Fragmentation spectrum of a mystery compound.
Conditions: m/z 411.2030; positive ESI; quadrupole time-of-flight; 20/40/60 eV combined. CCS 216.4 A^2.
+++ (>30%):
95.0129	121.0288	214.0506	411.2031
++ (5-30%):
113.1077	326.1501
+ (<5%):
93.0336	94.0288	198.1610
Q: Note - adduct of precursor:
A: [M+H]+
Q: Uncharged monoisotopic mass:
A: 410.1954
Q: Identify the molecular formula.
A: C22H26N4O4
Q: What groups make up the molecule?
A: amide, tertiary amine, benzene ring, piperazine, furan
Q: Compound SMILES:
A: CC(C(=O)NC1CC1)N1CCN(C(=O)c2ccc(NC(=O)c3ccco3)cc2)CC1
